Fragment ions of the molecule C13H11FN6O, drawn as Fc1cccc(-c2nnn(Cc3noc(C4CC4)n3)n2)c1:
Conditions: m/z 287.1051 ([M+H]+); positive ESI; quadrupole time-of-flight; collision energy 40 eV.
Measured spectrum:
[123.056:999] C6H7N2O+;[122.040:826];[93.058:392];[95.029:180] C6H4F+;[92.051:82];[149.052:63];[102.034:32];[69.034:28]
Ion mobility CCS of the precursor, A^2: 168.5
